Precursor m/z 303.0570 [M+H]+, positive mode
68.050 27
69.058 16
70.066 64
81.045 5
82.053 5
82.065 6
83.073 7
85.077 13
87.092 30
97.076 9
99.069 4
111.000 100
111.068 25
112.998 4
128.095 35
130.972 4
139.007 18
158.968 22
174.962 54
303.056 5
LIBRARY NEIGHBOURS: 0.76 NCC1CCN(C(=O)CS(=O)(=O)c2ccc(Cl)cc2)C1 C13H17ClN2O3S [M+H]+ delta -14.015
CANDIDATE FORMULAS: C9H18O7S2 (+1.1 ppm), C12H15ClN2O3S (+1.8 ppm), C8H13F3N4OS2 (+4.8 ppm), C8H19N2O4PS2 (-8.8 ppm); 66 CHNOPSFCl formulas within 10 ppm
FORMULA: C12H15ClN2O3S
SMILES: NC1CCN(C(=O)CS(=O)(=O)c2ccc(Cl)cc2)C1
INSTRUMENT: Bruker timsTOF Pro 2
COLLISION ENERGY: 40 eV
CCS: 168.1
